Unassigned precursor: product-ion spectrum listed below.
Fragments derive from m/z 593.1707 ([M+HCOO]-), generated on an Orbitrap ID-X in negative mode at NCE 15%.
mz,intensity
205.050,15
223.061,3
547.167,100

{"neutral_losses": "CH2O2 (formic acid from the adduct) to 547.167", "formula": "C23H32O15", "smiles": "COc1cc(C=CC(=O)OC2C(O)C(CO)OC2(CO)OC2OC(CO)C(O)C(O)C2O)cc(OC)c1O", "name": "Sibiricose A6"}
